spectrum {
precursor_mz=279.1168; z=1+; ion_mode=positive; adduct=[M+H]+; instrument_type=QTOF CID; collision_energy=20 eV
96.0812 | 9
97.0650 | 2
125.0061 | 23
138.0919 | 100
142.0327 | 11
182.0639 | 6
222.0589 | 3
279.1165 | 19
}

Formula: C14H18N2O2S
Smiles: c1cc(C)sc1C(=O)NC(CC)c1c(C)noc1C
Name: N-[1-(3,5-dimethyl-1,2-oxazol-4-yl)propyl]-5-methylthiophene-2-carboxamide
